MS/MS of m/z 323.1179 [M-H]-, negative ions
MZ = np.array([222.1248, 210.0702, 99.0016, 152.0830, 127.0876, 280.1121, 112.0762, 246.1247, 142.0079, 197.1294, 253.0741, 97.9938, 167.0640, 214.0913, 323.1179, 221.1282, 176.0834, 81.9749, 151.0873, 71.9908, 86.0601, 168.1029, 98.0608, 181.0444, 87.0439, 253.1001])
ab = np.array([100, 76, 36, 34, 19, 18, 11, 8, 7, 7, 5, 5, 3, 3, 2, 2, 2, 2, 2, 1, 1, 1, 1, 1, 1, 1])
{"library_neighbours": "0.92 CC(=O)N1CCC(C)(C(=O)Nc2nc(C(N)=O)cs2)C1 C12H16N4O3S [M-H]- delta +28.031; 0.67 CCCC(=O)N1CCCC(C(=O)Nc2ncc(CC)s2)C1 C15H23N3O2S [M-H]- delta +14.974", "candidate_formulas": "C14H20N4O3S (-1.3 ppm), C10H22ClN6O2P (+6.6 ppm), C21H21ClO (-9.0 ppm), C15H18F2N4S (+9.7 ppm); 51 CHNOPSFCl formulas within 10 ppm", "formula": "C14H20N4O3S", "fragments": "280.1121 C13H18N3O2S-; 210.0702 C9H12N3OS-; 197.1294 C10H17N2O2-; 167.0640 C8H11N2S-; 142.0079 C4H4N3OS-; 127.0876 C6H11N2O-; 112.0762 C6H10NO-; 99.0016 C3H3N2S-", "smiles": "CCCC(=O)N1CCCC(C(=O)Nc2nc(C(N)=O)cs2)C1", "instrument": "Bruker timsTOF Pro 2", "collision_energy": "40 eV", "ccs": "191.2"}
